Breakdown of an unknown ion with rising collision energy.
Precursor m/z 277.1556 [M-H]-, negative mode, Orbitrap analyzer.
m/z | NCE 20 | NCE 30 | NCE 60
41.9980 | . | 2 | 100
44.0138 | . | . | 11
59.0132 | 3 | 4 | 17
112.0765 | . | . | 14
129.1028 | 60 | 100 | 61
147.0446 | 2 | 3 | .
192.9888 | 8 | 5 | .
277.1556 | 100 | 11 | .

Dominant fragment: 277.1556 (C15H21N2O3-) at low energy, 41.9980 (CNO-) at high energy.
fragments: 129.1028 C6H13N2O-, 112.0765 C6H10NO-, 59.0132 C2H3O2-, 44.0138 CH2NO-, 41.9980 CNO-
formula: C15H22N2O3
smiles: C(N)(CC)(CC)C(=O)NC(CC(=O)O)c1ccccc1
